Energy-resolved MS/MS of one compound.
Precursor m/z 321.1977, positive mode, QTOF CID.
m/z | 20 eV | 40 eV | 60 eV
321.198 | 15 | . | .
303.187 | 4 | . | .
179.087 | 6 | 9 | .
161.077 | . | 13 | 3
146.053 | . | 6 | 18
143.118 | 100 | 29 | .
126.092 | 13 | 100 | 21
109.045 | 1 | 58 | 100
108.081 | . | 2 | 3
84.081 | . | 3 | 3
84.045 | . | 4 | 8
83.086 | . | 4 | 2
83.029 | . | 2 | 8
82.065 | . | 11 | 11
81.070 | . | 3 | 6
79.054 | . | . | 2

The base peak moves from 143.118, C7H15N2O+, at the lowest energy to 109.045, C7H6F+, at the highest.
Q: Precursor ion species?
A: [M+H]+
Q: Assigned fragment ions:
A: 161.077 C11H10F+; 146.053 C10H7F+; 143.118 C7H15N2O+; 126.092 C7H12NO+; 109.045 C7H6F+; 82.065 C5H8N+
Q: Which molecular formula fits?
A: C18H25FN2O2
Q: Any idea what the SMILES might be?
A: CC(CC(=O)NCC1CC(=O)NC(C)C1)Cc1cccc(F)c1
